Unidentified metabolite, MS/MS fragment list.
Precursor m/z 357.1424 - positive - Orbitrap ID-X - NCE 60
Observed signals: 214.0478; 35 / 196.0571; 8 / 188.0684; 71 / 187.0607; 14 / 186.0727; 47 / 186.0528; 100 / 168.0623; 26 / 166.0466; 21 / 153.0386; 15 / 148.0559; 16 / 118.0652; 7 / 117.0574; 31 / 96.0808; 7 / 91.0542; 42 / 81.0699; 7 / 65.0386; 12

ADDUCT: [M+H]+
FORMULA: C17H19F3N2O3
SMILES: O=C(O)CC1CCCN(C(=O)c2cc(C3CC3)nc(C(F)(F)F)c2)C1
